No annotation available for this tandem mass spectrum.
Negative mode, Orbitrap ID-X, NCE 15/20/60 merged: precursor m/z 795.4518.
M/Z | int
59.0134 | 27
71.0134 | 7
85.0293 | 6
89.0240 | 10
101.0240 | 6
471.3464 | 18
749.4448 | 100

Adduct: [M+HCOO]-
Formula: C41H66O12
Groups: carboxylic acid; alcohol; glycoside; steroid-type tetracycle
Name: Pulchinenoside A
Smiles: C=C(C)C1CCC2(C(=O)O)CCC3(C)C(CCC4C5(C)CCC(OC6OCC(O)C(O)C6OC6OC(C)C(O)C(O)C6O)C(C)(CO)C5CCC43C)C12
